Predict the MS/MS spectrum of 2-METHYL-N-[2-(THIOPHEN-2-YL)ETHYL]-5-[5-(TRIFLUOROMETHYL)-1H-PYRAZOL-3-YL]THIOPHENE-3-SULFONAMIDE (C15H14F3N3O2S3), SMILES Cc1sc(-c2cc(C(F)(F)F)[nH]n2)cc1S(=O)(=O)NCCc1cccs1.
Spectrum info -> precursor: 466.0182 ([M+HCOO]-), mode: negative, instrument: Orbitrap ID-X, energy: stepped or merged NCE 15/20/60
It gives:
420.0125/1.00[C15H13F3N3O2S3-] 321.9926/0.05
309.9926/0.22 246.0310/0.05
244.0149/0.06 231.0198/0.52
230.0119/0.34 229.0041/0.18
198.0399/0.07 189.9992/0.05
124.0219/0.50 64.9696/0.13[HO2S-]
